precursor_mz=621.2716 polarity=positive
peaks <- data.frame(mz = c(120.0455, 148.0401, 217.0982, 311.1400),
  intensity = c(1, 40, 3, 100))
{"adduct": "[2M+H]+", "formula": "C18H18N2O3", "smiles": "NC(=O)c1cccc(C(=O)N2CCC(Oc3ccccc3)C2)c1", "instrument": "Bruker timsTOF Pro 2", "collision_energy": "stepped 20/40/60 eV", "ccs": "247.3"}
